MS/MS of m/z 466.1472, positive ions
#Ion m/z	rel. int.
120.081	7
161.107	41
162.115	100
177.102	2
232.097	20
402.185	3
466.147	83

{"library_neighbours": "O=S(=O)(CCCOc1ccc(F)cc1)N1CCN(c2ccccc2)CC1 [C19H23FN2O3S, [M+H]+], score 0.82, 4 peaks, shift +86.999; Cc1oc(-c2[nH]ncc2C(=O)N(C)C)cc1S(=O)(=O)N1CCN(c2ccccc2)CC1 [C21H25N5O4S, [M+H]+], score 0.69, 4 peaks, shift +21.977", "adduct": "[M+H]+", "candidate_formulas": "C14H24F5N7OS2 (-1.0 ppm), C21H27N3O5S2 (+1.5 ppm), C19H24ClF4N5S (+4.8 ppm); 133 CHNOPSFCl formulas within 5 ppm", "formula": "C21H27N3O5S2", "precursor_ion": "C21H28N3O5S2+", "fragments": "162.115 C10H14N2+; 161.107 C10H13N2+; 120.081 C8H10N+", "groups": "methoxy; aniline nitrogen; sulfonamide; benzene ring; piperazine", "smiles": "COc1ccc(N2CCCCS2(=O)=O)cc1S(=O)(=O)N1CCN(c2ccccc2)CC1", "instrument": "Orbitrap ID-X", "collision_energy": "20% (normalized)"}
